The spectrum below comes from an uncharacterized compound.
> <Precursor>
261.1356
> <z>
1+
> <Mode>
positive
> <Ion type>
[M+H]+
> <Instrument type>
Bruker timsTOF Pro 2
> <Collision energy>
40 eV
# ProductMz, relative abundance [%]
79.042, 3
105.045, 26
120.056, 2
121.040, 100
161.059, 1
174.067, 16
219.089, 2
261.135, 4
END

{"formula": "C13H16N4O2", "smiles": "CC(C)NC(=O)CCc1nc(-c2ccncc2)no1"}
